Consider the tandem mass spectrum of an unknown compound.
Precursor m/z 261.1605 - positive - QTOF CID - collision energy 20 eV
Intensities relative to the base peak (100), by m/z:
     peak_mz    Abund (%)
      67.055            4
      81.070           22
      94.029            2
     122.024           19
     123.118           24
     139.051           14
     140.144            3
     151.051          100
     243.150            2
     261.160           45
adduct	[M+H]+
formula	C15H20N2O2
smiles	CC1CN(C(=O)c2ncccc2O)C2CCCCC12
name	2-(3-methyl-octahydro-1H-indole-1-carbonyl)pyridin-3-ol
